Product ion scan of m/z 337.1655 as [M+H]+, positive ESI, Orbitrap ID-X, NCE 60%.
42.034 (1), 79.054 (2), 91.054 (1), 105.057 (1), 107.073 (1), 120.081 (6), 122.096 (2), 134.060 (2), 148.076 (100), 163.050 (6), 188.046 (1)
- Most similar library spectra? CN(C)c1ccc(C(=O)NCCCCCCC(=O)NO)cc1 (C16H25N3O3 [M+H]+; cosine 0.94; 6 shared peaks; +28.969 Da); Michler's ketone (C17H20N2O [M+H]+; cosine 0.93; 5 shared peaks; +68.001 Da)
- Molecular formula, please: C19H20N4O2
- Which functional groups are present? amide, aniline nitrogen, benzene ring, pyrimidine
- Can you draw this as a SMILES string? CCn1cnc2cc(NC(=O)c3ccc(N(C)C)cc3)ccc2c1=O
